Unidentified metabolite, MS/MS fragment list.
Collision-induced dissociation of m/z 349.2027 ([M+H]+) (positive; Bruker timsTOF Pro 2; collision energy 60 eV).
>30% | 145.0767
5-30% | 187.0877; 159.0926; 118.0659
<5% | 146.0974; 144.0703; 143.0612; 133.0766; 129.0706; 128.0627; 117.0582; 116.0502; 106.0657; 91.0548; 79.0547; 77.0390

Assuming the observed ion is [M+H]+, M is 349.2027 - 1.0073 = 348.1954 Da.
Candidate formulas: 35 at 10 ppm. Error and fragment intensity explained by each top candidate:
C21H24N4O +1.2 ppm, 99%
C18H25FN4O2 -2.1 ppm, 100%
C19H29N2O2P -3.6 ppm, 100%
Result: C21H24N4O (+1.2 ppm, RDBE 12). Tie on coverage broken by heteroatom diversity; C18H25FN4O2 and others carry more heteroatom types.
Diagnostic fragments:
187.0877 C11H11N2O+, loss of C10H14N2
159.0926 C10H11N2+, loss of C11H14N2O
145.0767 C9H9N2+, loss of C12H16N2O
129.0706 C10H9+, loss of C11H16N4O
118.0659 C8H8N+, loss of C13H17N3O
91.0548 C7H7+, loss of C14H18N4O; benzyl/tropylium
Which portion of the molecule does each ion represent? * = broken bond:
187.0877 *C(=O)CCc1nc2c(C)cccc2[nH]1
159.0926 *CCc1nc2c(C)cccc2[nH]1
145.0767 *Cc1nc2c(C)cccc2[nH]1
118.0659 *C(N)C(*)c1ccccc1
The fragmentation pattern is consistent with Cc1cccc2[nH]c(CCC(=O)N3CC(N)C(c4ccccc4)C3)nc12, formula C21H24N4O.
